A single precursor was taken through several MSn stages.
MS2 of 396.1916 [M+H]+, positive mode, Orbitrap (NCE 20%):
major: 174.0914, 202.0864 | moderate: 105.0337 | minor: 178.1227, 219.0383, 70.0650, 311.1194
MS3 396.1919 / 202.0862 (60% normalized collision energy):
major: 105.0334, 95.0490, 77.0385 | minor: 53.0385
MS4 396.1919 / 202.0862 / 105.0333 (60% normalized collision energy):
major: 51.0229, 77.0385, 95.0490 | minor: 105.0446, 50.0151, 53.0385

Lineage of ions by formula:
C22H26N3O4+, minus C10H14N2O2 gives C12H12NO2+, minus C5H7NO gives C7H5O+
Formula	C22H25N3O4
Smiles	O=C(NC1CCN(C(=O)c2ccoc2)CC1)C1CCCN1C(=O)c1ccccc1
